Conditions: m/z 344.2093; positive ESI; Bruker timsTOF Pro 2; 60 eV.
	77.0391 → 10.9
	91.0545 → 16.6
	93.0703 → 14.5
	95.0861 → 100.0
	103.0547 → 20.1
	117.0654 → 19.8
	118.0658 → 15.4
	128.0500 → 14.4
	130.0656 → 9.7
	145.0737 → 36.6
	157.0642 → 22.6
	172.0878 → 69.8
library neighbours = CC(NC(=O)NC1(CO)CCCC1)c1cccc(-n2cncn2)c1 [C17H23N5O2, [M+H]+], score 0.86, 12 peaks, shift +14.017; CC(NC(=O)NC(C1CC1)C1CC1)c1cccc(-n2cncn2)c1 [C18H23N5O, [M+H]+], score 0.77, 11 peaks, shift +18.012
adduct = [M+H]+
formula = C18H25N5O2
precursor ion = C18H26N5O2+
fragments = 172.0878 C10H10N3+; 103.0547 C8H7+; 95.0861 C7H11+
diagnostic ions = 91.0545 = benzyl/tropylium, 77.0391 = phenyl
smiles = CC(NC(=O)NC1CCCCC1CO)c1cccc(-n2cncn2)c1
